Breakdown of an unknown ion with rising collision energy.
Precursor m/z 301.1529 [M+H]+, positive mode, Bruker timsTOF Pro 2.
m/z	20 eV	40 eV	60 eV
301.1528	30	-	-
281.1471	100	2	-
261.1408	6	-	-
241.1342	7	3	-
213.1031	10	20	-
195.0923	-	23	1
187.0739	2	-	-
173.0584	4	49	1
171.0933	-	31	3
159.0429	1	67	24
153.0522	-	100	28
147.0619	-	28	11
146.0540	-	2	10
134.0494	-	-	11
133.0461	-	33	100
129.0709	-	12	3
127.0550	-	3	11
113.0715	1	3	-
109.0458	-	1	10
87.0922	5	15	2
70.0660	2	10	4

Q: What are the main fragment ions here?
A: 281.1471 C15H19F2N2O+, 213.1031 C13H13N2O+, 173.0584 C9H8F3+, 159.0429 C8H6F3+, 87.0922 C4H11N2+, 70.0660 C4H8N+
Q: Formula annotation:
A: C15H19F3N2O
Q: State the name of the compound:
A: 1-[(3R)-3-aminopyrrolidin-1-yl]-3-[2-(trifluoromethyl)phenyl]butan-1-one
Q: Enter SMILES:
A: CC(CC(=O)N1CCC(N)C1)c1ccccc1C(F)(F)F
